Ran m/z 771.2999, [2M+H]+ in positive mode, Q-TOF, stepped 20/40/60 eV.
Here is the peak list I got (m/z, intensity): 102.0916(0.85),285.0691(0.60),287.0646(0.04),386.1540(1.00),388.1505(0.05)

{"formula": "C20H23N3O3S", "groups": "amide; alcohol; pyridine; pyrrolidine; thiophene", "smiles": "O=C(Nc1sc2c(c1C(=O)N1CCC(CO)C1)CCCC2)c1cccnc1"}
